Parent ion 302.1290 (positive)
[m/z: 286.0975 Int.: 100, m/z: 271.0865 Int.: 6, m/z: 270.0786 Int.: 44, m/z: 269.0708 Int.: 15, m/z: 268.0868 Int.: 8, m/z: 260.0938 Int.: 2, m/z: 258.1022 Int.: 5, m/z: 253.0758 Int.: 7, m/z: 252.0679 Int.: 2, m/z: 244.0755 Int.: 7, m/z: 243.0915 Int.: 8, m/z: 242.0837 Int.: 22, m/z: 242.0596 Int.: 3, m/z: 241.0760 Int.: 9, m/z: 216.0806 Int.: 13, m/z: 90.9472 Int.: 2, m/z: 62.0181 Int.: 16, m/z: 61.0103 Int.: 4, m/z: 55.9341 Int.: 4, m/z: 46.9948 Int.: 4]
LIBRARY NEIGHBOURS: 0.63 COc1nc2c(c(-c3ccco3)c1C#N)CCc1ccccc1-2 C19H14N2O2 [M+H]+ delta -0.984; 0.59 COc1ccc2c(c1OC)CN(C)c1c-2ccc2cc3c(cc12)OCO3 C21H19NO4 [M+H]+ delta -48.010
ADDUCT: [M+H]+
NEUTRAL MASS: 301.1215
CANDIDATE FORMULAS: C19H15N3O (+0.7 ppm), C12H25Cl2NO3 (+1.9 ppm), C11H19N5O3S (+2.9 ppm); 18 CHNOPSFCl formulas within 5 ppm
FORMULA: C19H15N3O
RDBE: 14
GROUPS: methoxy; nitrile; benzene ring; pyridine
SMILES: COc1nc(N)c(C#N)c(-c2ccccc2)c1-c1ccccc1
NAME: 2-amino-6-methoxy-4,5-diphenylnicotinonitrile
INSTRUMENT: Orbitrap ID-X
COLLISION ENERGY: NCE 60%
